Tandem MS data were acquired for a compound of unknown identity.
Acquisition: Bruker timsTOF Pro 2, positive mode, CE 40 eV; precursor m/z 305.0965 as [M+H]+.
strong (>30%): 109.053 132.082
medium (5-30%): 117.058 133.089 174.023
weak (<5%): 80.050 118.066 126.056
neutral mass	304.0882
precursor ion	C15H17N2O3S+
fragments	174.023 C6H8NO3S+; 133.089 C9H11N+; 132.082 C9H10N+; 117.058 C8H7N+; 109.053 C6H7NO+
formula	C15H16N2O3S
groups	methoxy, aniline nitrogen, sulfonamide, benzene ring, pyridine
smiles	COc1ccc(S(=O)(=O)N2CCCc3ccccc32)cn1
